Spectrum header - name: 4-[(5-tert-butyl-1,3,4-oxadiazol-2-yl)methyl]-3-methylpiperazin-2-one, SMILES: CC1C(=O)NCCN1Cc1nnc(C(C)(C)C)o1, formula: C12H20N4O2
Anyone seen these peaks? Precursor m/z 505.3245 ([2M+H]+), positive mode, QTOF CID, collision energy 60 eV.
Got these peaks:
{225.1717, 74} [C11H21N4O+] {127.0874, 845} [C6H11N2O+] {99.0928, 999} [C5H11N2+]
CCS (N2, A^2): 219.9
